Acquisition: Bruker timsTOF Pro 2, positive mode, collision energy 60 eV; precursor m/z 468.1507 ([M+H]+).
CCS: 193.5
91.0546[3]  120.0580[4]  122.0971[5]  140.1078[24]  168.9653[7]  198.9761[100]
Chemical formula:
C21H30BrN3O4
Can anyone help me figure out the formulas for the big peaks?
198.9761 C8H8BrO+, 168.9653 C7H6Br+, 140.1078 C8H14NO+
Can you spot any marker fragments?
91.0546 = benzyl/tropylium
Name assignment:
3-(1-acetylpiperidin-4-yl)-N-[(2-bromo-5-methoxyphenyl)methyl]-N-[(methylcarbamoyl)methyl]propanamide
Structure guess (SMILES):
CNC(=O)CN(Cc1cc(OC)ccc1Br)C(=O)CCC1CCN(C(C)=O)CC1
